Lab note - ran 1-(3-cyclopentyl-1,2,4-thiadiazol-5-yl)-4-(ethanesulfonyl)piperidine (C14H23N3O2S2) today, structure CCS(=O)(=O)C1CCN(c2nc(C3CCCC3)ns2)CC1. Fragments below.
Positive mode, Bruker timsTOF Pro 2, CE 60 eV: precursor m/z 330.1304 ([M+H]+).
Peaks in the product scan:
Abundant: [114.0378; 127.0328; 141.0486; 182.0759; 128.0534; 80.0498; 181.0797; 87.0015]
CCS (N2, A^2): 174.2
